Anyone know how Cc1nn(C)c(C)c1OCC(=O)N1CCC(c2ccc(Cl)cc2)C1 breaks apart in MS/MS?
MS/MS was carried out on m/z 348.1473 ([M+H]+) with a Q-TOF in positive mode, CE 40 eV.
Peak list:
strong (>30%): 109.077 [C6H9N2+] 125.072 [C6H9N2O+] 165.047 [C10H10Cl+]
medium (5-30%): 98.061 [C5H8NO+] 123.092 [C7H11N2+] 125.016 [C7H6Cl+] 129.071 [C10H9+] 130.078 [C10H10+] 138.023 [C8H7Cl+] 139.087 [C7H11N2O+] 149.071 [C8H9N2O+] 153.035 [C11H5O+] 180.058 [C10H11ClN+] 194.074 [C11H13ClN+] 208.053 [C11H11ClNO+] 279.127
